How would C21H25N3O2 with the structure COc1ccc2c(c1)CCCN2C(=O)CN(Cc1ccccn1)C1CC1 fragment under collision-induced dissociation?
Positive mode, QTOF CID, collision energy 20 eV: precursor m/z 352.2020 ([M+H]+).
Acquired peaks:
* 161.1083,100% (C10H13N2+)
* 189.1031,9% (C11H13N2O+)
* 202.0872,8% (C12H12NO2+)
* 352.2028,42% (C21H26N3O2+)
